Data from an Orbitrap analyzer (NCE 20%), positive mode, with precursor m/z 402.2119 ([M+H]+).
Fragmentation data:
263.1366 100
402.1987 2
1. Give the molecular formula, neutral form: C18H26F3N5O2
2. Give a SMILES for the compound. COc1nccnc1N(C)CC1CCN(C2CCN(CC(F)(F)F)C2=O)CC1
